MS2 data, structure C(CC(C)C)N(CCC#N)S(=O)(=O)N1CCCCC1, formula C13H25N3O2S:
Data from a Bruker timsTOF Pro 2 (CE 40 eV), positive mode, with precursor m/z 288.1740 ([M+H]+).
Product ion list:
70.065 (3), 83.061 (3), 84.081 (100), 108.012 (9), 148.043 (8), 191.086 (6)
Ion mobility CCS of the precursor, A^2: 163.4
